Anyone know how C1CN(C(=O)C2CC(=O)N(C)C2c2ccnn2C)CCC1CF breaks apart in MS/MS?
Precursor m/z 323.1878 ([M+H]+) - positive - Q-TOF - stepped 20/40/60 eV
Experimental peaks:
        mz      I (%) annotation
--------------------------------
   323.189        100 C16H24FN4O2+
   144.082         29  C7H11FNO+
    81.070         16      C6H9+
    83.061         12    C4H7N2+
   124.087         11   C6H10N3+
    79.055          8
   206.093          7 C10H12N3O2+
    95.050          5     C6H7O+
    82.066          5     C5H8N+
   124.040          4   C6H6NO2+
   178.098          4  C9H12N3O+
   121.075          2    C7H9N2+
   210.141          2 C11H17FN3+
   118.102          2   C6H13FN+
   124.076          2   C7H10NO+
